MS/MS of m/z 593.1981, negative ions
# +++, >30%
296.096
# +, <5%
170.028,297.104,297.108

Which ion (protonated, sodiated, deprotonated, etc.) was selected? [2M-H]-. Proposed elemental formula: C14H19NO4S. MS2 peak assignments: 296.096 C14H18NO4S-. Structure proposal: Cc1ccc(S(=O)(=O)NC2(C(=O)O)CCCCC2)cc1. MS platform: Bruker timsTOF Pro 2. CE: 20 eV. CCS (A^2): 227.3.
